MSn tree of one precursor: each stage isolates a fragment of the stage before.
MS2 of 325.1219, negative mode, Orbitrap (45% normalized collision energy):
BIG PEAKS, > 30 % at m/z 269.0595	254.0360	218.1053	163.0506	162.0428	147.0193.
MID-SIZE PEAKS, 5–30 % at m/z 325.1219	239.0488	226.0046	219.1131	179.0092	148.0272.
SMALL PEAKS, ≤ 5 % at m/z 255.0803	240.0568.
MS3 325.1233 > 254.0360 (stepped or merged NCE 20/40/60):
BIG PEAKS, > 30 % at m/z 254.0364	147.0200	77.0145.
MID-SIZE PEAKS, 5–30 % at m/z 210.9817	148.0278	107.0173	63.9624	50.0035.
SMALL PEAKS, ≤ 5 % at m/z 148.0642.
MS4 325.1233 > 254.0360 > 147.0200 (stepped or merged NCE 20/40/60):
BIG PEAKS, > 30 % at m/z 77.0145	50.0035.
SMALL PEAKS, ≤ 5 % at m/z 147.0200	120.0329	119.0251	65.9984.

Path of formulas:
C15H21N2O4S- -(C5H11)-> C10H10N2O4S-
{"adduct": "[M-H]-", "formula": "C15H22N2O4S", "smiles": "CC(C)S(=O)(=O)Nc1ccc2c(c1)OCC(C)(C)C(=O)N2C"}
